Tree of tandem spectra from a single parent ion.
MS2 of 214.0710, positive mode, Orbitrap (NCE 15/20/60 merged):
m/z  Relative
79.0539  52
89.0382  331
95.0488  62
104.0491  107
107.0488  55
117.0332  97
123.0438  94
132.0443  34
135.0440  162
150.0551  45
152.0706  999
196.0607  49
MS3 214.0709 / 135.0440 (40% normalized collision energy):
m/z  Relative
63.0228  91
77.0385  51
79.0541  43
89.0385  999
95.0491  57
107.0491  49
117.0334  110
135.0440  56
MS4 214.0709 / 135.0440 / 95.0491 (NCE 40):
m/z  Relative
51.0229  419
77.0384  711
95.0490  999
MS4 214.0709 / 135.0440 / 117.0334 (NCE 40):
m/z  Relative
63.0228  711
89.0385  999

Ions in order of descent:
C9H12NO5+, minus CH5NO3 gives C8H7O2+, minus C2O gives C6H7O+
C9H12NO5+, minus CH5NO3 gives C8H7O2+, minus H2O gives C8H5O+
ADDUCT	[M+H]+
FORMULA	C9H11NO5
CLASS	Carboxylic acids and derivatives / Amino acids, peptides, and analogues
SMILES	NC(C(=O)O)C(O)c1ccc(O)c(O)c1
NAME	droxidopa
